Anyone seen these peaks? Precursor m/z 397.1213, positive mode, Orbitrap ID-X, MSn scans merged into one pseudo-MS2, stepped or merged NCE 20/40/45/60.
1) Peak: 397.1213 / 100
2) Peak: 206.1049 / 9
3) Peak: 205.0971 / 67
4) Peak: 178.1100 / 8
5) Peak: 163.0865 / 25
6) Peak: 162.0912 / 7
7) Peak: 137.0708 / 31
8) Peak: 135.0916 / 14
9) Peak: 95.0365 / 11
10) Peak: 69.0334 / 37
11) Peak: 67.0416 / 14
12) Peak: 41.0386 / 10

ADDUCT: [M+H]+
FORMULA: C21H20N2O4S
FRAGMENTS: 205.0971 C11H13N2O2+, 137.0708 C7H9N2O+, 69.0334 C4H5O+
SMILES: COc1cc(NS(=O)(=O)c2ccc3ccccc3c2)ccc1N1CCCC1=O
